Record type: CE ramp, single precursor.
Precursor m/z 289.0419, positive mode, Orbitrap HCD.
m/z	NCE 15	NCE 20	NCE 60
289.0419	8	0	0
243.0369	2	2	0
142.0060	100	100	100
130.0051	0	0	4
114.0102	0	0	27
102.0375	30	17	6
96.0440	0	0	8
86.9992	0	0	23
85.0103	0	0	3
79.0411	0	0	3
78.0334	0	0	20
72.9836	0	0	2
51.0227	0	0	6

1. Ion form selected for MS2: [M+H]+
2. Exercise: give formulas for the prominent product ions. 142.0060 C6H5ClNO+; 114.0102 C5H5ClN+; 102.0375 C4H8NS+; 78.0334 C5H4N+
3. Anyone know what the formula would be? C11H13ClN2O3S
4. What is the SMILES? Cn1cc(Cl)cc1C(=O)NC1(C(=O)O)CCSC1
